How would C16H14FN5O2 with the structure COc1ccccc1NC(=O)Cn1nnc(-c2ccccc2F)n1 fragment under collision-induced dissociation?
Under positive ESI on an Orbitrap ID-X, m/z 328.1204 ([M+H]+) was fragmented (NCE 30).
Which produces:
msms:
- [121.0646, 0.13]
- [122.0398, 0.16]
- [122.0599, 0.12]
- [132.0443, 0.24]
- [136.0756, 1.00]
- [149.0507, 0.55]
- [164.0706, 0.70]
